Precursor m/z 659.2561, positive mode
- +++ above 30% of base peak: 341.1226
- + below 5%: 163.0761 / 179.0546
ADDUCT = [2M+Na]+
FORMULA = C15H18N4O4
RDBE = 9
SMILES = Cc1noc(CNC(=O)NC(C)(C)c2ccc3c(c2)OCO3)n1
INSTRUMENT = Bruker timsTOF Pro 2
COLLISION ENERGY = stepped 20/40/60 eV
CCS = 238.7
